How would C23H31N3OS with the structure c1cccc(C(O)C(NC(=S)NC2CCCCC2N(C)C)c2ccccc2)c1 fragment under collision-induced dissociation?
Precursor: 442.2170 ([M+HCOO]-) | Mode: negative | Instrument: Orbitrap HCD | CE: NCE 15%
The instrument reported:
290.169 999
378.201 81
396.211 343
